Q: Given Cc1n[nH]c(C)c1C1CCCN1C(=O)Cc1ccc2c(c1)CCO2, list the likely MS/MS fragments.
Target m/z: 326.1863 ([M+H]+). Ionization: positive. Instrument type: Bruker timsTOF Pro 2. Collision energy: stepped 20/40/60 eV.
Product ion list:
70.066 841 C4H8N+
79.055 52 C6H7+
105.070 94 C8H9+
133.065 999 C9H9O+
149.108 194 C9H13N2+
166.134 94 C9H16N3+
230.118 125 C14H16NO2+
326.187 721 C19H24N3O2+
